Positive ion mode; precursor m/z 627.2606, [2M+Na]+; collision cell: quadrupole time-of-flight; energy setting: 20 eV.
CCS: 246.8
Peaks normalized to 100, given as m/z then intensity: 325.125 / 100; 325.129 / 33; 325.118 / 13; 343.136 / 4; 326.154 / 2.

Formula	C13H17F3N4O
Fragments	325.125 C13H17F3N4NaO+
